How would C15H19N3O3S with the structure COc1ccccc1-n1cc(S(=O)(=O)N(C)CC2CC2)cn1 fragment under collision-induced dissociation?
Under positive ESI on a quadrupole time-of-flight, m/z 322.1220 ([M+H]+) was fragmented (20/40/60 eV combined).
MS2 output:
strong (>30%): 322.123
medium (5-30%): 268.076 237.033 175.087 174.079 173.072 134.061 120.045
